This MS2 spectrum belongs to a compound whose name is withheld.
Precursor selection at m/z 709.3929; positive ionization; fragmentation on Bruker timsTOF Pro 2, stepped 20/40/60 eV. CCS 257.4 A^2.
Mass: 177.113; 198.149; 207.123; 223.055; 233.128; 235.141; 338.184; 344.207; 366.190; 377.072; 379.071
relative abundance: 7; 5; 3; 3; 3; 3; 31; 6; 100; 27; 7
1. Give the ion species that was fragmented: [2M+Na]+
2. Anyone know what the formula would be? C18H25N5O2
3. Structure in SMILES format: O=C(CCCn1nnc(-c2ccccc2)n1)N1CCCC(CO)CC1
